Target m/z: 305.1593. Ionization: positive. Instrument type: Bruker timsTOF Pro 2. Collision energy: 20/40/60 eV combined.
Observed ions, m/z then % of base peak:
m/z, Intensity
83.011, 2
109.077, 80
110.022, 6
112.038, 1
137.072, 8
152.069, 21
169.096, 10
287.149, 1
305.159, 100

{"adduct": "[M+H]+", "precursor_ion": "C13H20F3N4O+", "fragments": "169.096 C6H12F3N2+, 152.069 C6H9F3N+, 137.072 C7H9N2O+, 110.022 C3H3F3N+, 109.077 C6H9N2+", "formula": "C13H19F3N4O", "groups": "amide; tertiary amine; pyrrolidine; pyrazole; trifluoromethyl", "smiles": "Cc1n[nH]c(C)c1CC(=O)NC1CCN(CC(F)(F)F)C1"}
